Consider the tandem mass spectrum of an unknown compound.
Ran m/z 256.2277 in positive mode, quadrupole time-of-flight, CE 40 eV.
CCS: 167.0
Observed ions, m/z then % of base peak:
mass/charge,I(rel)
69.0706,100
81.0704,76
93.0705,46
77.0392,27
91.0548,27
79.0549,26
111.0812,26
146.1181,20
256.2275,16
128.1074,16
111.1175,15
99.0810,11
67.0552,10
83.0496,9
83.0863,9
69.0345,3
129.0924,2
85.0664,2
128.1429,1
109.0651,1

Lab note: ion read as [M+H]+, so M = 256.2277 - 1.0073 = 255.2204 Da.
There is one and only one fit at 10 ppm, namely C15H29NO2 (error +2.3 ppm, RDBE 2).
Taking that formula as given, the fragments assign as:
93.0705 C7H9+, loss of C8H21NO2
91.0548 C7H7+, loss of C8H23NO2
81.0704 C6H9+, loss of C9H21NO2
77.0392 C6H5+, loss of C9H25NO2
69.0706 C5H9+, loss of C10H21NO2
Identified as CC1CCC(NCC2(CCO)CCOC2)CC1C (molecular formula C15H29NO2).
